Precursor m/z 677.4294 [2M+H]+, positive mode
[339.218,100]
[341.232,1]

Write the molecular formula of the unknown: C20H26N4O
Fragment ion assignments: 339.218 C20H27N4O+
MS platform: Bruker timsTOF Pro 2
Which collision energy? 20 eV
Collision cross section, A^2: 260.4
